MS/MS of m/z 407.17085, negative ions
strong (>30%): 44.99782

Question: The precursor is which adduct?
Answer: [M+HCOO]-
Question: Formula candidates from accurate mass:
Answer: C20H26O6 (-0.8 ppm), C12H28ClFN4O5 (-1.6 ppm), C21H30OS2 (-3.2 ppm), C9H19F5N10 (+3.4 ppm), C9H28ClN8O3P (+4.4 ppm); 33 CHNOPSFCl formulas within 5 ppm
Question: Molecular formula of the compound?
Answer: C20H26O6
Question: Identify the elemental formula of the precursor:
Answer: C21H27O8-
Question: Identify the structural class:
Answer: Terpene lactones
Question: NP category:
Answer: Terpenoids > Diterpenoids > Colensane and Clerodane diterpenoids
Question: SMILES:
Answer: C1CC2C3(CC(c4ccoc4)OC3=O)C(C)CC(O)C23COC3(CO)C1
Question: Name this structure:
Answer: Montanin d
Question: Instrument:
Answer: Orbitrap ID-X
Question: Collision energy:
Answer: 60% (normalized)
